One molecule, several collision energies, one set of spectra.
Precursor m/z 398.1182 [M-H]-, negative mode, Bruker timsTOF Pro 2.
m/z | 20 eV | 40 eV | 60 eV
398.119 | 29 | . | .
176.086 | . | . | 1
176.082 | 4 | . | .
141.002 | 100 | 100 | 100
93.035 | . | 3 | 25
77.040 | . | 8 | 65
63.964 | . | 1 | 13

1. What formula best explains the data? C20H21N3O4S
2. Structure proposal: O=C(c1ccc(CS(=O)(=O)c2ccccc2)o1)N1CCCCC1c1ncc[nH]1
